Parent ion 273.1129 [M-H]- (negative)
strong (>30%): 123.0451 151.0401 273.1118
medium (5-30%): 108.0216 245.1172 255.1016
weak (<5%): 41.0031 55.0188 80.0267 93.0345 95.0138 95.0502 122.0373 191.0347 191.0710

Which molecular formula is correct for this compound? C16H18O4. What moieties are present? ketone. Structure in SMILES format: CC1=C(O)C(=O)C23CC(=O)CCC2C=CC(C)C3C1=O. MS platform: Orbitrap ID-X, MSn scans merged into one pseudo-MS2. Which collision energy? merged NCE 20/40/45/60.
